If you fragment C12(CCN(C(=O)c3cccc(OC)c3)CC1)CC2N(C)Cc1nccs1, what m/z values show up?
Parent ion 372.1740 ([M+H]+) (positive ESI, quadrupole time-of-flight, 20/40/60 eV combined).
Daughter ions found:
dominant [30-100%]: 372.1748	135.0449
intermediate [5-30%]: 287.1758	244.1341	107.0501	92.0269	77.0403
minor [0-5%]: 232.0431	141.0493	110.0976	98.0071
